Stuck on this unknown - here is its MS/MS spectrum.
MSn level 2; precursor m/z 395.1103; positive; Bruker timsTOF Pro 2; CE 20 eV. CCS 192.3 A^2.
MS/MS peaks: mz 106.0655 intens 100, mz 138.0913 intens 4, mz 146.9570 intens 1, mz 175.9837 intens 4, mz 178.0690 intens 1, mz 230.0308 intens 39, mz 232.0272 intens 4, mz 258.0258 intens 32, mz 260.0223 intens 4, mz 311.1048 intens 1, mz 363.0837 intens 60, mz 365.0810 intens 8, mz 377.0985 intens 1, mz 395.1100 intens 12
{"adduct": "[M+H]+", "precursor_ion": "C18H23N2O4S2+", "formula": "C18H22N2O4S2", "smiles": "COCc1ccc(NC(=O)C2CCCN(S(=O)(=O)c3cccs3)C2)cc1"}
